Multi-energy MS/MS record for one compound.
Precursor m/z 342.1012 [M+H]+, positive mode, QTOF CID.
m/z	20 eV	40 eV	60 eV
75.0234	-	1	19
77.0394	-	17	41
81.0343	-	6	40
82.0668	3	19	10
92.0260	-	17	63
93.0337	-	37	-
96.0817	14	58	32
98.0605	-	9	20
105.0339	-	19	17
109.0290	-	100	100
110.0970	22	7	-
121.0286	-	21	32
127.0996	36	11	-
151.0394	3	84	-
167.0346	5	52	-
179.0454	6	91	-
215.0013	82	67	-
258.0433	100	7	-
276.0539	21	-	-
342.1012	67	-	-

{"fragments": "276.0539 C10H14NO6S+, 258.0433 C10H12NO5S+, 215.0013 C8H7O5S+, 151.0394 C8H7O3+, 127.0996 C7H13NO+, 121.0286 C7H5O2+, 110.0970 C7H12N+, 105.0339 C7H5O+", "formula": "C15H19NO6S", "smiles": "O=C(O)COc1ccc(S(=O)(=O)N2CCOCC3(CC3)C2)cc1"}
